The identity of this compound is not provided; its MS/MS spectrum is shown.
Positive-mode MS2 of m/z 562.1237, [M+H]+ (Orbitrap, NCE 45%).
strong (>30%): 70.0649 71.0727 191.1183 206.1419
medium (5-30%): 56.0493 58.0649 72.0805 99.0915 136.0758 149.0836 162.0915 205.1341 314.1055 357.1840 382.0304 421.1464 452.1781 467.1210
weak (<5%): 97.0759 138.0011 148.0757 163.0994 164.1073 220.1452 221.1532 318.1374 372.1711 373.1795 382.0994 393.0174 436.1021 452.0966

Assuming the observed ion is [M+H]+, M is 562.1237 - 1.0073 = 561.1164 Da.
Elemental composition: C23H28BrN7O3S, +1.2 ppm, RDBE 13.
Major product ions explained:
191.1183 C11H15N2O+, loss of C12H14BrN5O2S
162.0915 C10H12NO+, loss of C13H17BrN6O2S
149.0836 C9H11NO+, loss of C14H18BrN6O2S
136.0758 C8H10NO+, loss of C15H19BrN6O2S
72.0805 C4H10N+, loss of C19H19BrN6O3S
71.0727 C4H9N+, loss of C19H20BrN6O3S
70.0649 C4H8N+, loss of C19H21BrN6O3S
58.0649 C3H8N+, loss of C20H21BrN6O3S
56.0493 C3H6N+, loss of C20H23BrN6O3S
Identity: ALK inhibitor 1, C23H28BrN7O3S, structure O(C)c1cc(N2CCN(C)CC2)ccc1Nc1ncc(Br)c(Nc2ccccc2S(=O)(=O)NC)n1.
